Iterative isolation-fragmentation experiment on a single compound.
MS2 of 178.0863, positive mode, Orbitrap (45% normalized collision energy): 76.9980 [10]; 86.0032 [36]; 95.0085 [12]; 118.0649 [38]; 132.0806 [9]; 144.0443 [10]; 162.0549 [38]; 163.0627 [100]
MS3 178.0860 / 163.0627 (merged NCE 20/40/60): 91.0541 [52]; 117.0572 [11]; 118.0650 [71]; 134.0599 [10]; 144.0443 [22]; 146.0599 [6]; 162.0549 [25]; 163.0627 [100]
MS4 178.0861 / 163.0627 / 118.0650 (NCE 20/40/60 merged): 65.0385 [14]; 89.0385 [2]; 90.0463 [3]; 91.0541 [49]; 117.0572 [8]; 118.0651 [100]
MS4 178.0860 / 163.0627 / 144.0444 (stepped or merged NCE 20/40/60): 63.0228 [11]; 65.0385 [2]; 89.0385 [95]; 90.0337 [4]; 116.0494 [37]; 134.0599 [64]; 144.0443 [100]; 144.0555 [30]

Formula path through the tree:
C10H12NO2+, minus CH3 gives C9H9NO2+, minus CHO2 gives C8H8N+
C10H12NO2+, minus CH3 gives C9H9NO2+, minus H3O gives C9H6NO+
{"adduct": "[M+H]+", "formula": "C10H11NO2", "smiles": "CN1CCc2cc(C(=O)O)ccc21"}
